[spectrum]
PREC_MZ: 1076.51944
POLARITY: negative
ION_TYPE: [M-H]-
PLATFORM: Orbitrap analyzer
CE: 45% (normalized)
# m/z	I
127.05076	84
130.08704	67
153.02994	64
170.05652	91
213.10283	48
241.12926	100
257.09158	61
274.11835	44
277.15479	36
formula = C50H71N13O14
smiles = CCC(C)C(NC(=O)C(Cc1ccccc1)NC(=O)C(CCC(N)=O)NC(=O)CNC(=O)C(CC(N)=O)NC(=O)C(CCC(N)=O)NC(=O)C1CCCN1C(=O)C(CCC(N)=O)NC(=O)C(N)Cc1ccccc1)C(=O)O
name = Nucleoprotein (396-404)
